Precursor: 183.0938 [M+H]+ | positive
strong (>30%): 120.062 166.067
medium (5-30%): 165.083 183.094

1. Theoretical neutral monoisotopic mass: 182.0867
2. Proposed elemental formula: C6H12F2N2O2
3. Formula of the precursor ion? C6H13F2N2O2+
4. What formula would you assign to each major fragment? 166.067 C6H10F2NO2+; 165.083 C6H11F2N2O+; 120.062 C5H8F2N+
5. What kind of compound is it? Amino acids, peptides, and analogues
6. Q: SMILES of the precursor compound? NCCCC(N)(C(=O)O)C(F)F
7. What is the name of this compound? Eflornithine
8. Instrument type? Orbitrap ID-X
9. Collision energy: 15% (normalized)
